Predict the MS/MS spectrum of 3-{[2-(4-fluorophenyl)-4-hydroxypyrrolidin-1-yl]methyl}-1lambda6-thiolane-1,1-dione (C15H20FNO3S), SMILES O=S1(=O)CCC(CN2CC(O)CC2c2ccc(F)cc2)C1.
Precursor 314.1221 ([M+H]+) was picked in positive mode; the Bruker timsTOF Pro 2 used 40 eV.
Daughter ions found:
strong (>30%): 296.1117 [C15H19FNO2S+] 163.0797 133.0324 [C5H9O2S+]
medium (5-30%): 204.1193 [C13H15FN+] 192.0685 [C7H14NO3S+] 162.0721 [C10H9FN+] 147.0609 [C10H8F+] 109.0447 [C7H6F+]
